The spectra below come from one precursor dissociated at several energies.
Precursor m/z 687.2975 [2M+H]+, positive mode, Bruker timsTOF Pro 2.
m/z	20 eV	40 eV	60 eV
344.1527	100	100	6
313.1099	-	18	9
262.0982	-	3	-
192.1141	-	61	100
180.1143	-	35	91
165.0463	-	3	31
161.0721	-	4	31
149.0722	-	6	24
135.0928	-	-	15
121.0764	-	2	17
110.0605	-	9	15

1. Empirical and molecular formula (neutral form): C17H18FN5O2
2. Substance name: (4S,5R)-4-{[(5-fluoro-1,3-benzoxazol-2-yl)amino]methyl}-1-methyl-5-(1-methyl-1H-pyrazol-4-yl)pyrrolidin-2-one
3. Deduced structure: CN1C(=O)CC(CNc2nc3cc(F)ccc3o2)C1c1cnn(C)c1
